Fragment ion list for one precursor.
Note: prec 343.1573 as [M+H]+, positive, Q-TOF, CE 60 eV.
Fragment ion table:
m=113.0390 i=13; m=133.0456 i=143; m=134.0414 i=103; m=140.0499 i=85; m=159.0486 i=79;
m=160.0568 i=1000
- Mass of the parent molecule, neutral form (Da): 342.1492
- What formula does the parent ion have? C18H20FN4O2+
- Label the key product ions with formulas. 160.0568 C10H7FN+, 159.0486 C10H6FN+, 140.0499 C10H6N+
- Assign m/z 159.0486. C10H6FN+
- Interpret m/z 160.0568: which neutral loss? C8H13N3O2
- Formula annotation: C18H19FN4O2
- What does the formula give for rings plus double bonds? 11
- Anyone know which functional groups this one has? secondary amine; benzene ring; pyridine; aryl fluoride
- Which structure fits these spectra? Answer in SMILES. Cc1noc(C2CCC(CNCc3ccc(F)c4cccnc34)O2)n1
